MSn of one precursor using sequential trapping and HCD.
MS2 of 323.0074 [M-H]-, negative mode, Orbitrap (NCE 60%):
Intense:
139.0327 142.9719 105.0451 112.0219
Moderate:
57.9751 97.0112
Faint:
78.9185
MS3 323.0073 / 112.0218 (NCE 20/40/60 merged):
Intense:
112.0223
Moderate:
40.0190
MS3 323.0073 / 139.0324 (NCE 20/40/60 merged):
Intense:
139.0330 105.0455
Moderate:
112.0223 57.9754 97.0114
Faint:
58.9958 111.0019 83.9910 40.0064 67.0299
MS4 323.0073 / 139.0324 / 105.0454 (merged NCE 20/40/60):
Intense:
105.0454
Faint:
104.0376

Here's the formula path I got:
C14H12ClN2OS2-, minus C9H6ClNOS gives C5H6NS-
Formula	C14H13ClN2OS2
Smiles	O=C(CSc1ccc(Cl)cc1)Nc1nc2c(s1)CCC2
